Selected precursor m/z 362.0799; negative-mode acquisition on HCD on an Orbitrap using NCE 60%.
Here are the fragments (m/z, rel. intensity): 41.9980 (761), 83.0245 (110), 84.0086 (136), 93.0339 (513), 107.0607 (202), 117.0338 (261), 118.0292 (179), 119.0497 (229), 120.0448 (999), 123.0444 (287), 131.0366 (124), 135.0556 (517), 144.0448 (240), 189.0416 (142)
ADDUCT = [M-H]-
CANDIDATE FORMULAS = C15H19ClFNO6 (-3.6 ppm), C19H14ClN5O (-4.2 ppm), C16H17N3O5S (-4.7 ppm); 58 CHNOPSFCl formulas within 5 ppm
FORMULA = C16H17N3O5S
PRECURSOR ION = C16H16N3O5S-
CLASS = Organoheterocyclic compounds > Lactams > Beta lactams
GROUPS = carboxylic acid, amide, lactam, phenol, primary amine, thioether, benzene ring
SMILES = CC1=C(C(=O)O)N2C(=O)C(NC(=O)C(N)c3ccc(O)cc3)C2SC1
NAME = cefadroxil
